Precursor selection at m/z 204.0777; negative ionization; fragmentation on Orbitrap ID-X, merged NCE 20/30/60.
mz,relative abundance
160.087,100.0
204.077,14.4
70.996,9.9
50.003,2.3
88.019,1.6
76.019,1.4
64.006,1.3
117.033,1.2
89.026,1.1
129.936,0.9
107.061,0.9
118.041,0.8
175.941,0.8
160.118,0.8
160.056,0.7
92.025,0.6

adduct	[M-H]-
formula	C10H11N3O2
groups	carboxylic acid, pyridine, pyrazole
smiles	CC(C)n1ncc2cc(C(=O)O)cnc21
